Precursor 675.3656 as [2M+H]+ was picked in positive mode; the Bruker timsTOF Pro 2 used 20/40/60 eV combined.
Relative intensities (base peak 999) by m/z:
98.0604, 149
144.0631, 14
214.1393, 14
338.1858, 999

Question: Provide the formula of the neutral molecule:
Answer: C20H23N3O2
Question: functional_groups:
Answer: amide; lactam; benzene ring; pyridine; piperidine
Question: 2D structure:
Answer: N1(C)C(=O)CCC1C(=O)N1CCC(c2cccc3cnccc23)CC1
